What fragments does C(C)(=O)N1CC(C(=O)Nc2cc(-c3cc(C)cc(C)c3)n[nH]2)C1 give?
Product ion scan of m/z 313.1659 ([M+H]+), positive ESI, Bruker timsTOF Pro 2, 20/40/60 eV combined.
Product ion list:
abundant (30-100%): 188.119 [C11H14N3+]	254.129 [C15H16N3O+]	313.166 [C17H21N4O2+] | less abundant (5-30%): 84.045 [C4H6NO+]	105.071 [C8H9+]	126.056 [C6H8NO2+]	144.082	171.093 [C11H11N2+]	200.119 [C12H14N3+]	224.119 [C14H14N3+]	242.129 [C14H16N3O+] | low abundance (0-5%): 77.039 [C6H5+]	79.055	131.074	146.097	156.075	158.097	183.093	214.098 [C12H12N3O+]	271.155 [C15H19N4O+]
